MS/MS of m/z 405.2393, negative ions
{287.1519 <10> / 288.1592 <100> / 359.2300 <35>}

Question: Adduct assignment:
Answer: [M+HCOO]-
Question: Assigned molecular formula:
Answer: C21H32N2O3
Question: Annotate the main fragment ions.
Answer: 288.1592 C17H22NO3-
Question: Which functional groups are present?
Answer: amide, lactam, benzene ring
Question: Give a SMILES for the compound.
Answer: N1(C(C)C)CC(C(=O)NC(C)CCc2ccc(OC(C)C)cc2)CC1=O
Question: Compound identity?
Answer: 5-oxo-1-(propan-2-yl)-N-{4-[4-(propan-2-yloxy)phenyl]butan-2-yl}pyrrolidine-3-carboxamide
Question: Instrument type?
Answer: Bruker timsTOF Pro 2
Question: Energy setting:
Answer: 40 eV
Question: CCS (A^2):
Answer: 211.4
